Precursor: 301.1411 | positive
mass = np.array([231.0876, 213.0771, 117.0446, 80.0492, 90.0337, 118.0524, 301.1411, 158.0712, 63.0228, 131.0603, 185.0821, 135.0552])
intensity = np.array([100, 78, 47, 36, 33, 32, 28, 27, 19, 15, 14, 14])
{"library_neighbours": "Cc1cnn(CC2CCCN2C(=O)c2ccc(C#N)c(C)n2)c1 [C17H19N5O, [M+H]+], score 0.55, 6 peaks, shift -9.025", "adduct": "[M+H]+", "candidate_formulas": "C11H25O7P (+0.1 ppm), C14H16N6O2 (+1.2 ppm), C10H21FN2O7 (+1.8 ppm), C14H24N2OS2 (+2.7 ppm), C9H17ClN10 (+4.0 ppm); 19 CHNOPSFCl formulas within 5 ppm", "formula": "C14H16N6O2", "fragments": "90.0337 C6H4N+; 80.0492 C5H6N+; 63.0228 C5H3+", "smiles": "C1(c2cccnc2)C(C(=O)OC(C)C)=C(C)Nc2nnnn21", "instrument": "Orbitrap ID-X, MSn scans merged into one pseudo-MS2", "collision_energy": "stepped or merged NCE 15/20/30/40/60"}
